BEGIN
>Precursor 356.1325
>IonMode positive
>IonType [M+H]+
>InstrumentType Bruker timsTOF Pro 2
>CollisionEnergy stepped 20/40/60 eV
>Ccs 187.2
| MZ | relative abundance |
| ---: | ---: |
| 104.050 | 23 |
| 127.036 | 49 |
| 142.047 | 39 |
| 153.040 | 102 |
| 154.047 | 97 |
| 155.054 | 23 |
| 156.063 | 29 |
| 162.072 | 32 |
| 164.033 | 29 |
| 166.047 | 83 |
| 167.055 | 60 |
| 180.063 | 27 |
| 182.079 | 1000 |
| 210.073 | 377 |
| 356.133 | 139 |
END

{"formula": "C18H15F2N5O", "smiles": "CC(C(=O)N1CCc2c(F)cc(F)cc21)n1nnc(-c2ccccc2)n1", "name": "1-(4,6-difluoro-2,3-dihydro-1H-indol-1-yl)-2-(5-phenyl-2H-1,2,3,4-tetrazol-2-yl)propan-1-one"}
